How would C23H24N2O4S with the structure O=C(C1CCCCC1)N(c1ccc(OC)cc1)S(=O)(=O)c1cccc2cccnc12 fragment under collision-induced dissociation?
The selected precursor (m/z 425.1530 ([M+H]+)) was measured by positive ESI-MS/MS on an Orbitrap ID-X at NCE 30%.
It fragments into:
55.0539 9 C4H7+
83.0850 100 C6H11+
111.0799 7 C7H11O+
122.0595 3 C7H8NO+
123.0673 34 C7H9NO+
216.1381 5 C14H18NO+
249.1021 5
297.0693 5 C16H13N2O2S+
315.0799 42 C16H15N2O3S+
